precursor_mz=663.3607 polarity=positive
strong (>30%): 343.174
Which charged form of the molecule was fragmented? [2M+Na]+. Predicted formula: C16H24N4O3. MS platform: Bruker timsTOF Pro 2. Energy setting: 40 eV. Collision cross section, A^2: 249.6.
